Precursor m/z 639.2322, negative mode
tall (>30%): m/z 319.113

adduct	[2M-H]-
formula	C16H20N2O3S
smiles	O=C(O)C1CCCN(CC(=O)N2CCSc3ccccc32)C1
instrument	Bruker timsTOF Pro 2
collision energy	20 eV
ccs	246.4
